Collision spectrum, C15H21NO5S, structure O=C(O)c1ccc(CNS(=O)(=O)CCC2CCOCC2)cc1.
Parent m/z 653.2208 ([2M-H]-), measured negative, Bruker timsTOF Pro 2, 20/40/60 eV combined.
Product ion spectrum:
ABUNDANT: 326.1069 192.0698. LESS ABUNDANT: 282.1173 177.0588. LOW ABUNDANCE: 170.0283.
Ion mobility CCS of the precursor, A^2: 257.2
